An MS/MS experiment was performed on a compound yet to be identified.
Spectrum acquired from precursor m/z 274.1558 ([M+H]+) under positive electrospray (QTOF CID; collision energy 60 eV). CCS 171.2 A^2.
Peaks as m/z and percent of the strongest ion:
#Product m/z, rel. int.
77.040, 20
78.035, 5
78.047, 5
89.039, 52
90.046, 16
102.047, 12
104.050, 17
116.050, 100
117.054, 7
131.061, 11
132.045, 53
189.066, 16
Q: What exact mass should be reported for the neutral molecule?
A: 273.1477
Q: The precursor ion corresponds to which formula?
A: C15H20N3O2+
Q: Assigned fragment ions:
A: 116.050 C8H6N+; 89.039 C7H5+; 77.040 C6H5+
Q: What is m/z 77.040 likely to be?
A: C6H5+
Q: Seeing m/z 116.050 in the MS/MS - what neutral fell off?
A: C7H14N2O2
Q: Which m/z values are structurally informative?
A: 77.040 = phenyl
Q: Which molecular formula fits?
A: C15H19N3O2
Q: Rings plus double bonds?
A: 8
Q: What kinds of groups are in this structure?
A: alcohol; tertiary amine; benzene ring; piperidine
Q: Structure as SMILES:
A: OCc1nc(-c2cccc(CN3CCCCC3)c2)no1
